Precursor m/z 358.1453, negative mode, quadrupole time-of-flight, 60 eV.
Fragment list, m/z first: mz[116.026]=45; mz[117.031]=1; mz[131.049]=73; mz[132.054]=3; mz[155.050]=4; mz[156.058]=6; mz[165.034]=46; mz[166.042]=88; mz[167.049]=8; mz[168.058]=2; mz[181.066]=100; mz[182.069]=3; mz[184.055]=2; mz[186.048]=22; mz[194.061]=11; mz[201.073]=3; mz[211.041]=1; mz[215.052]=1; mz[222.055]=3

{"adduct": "[M-H]-", "formula": "C20H22FNO4", "smiles": "C1CC(O)(CNC(=O)c2ccc(-c3ccc(OC)cc3)cc2F)CCO1", "name": "3-fluoro-N-[(4-hydroxyoxan-4-yl)methyl]-4'-methoxy-[1,1'-biphenyl]-4-carboxamide"}
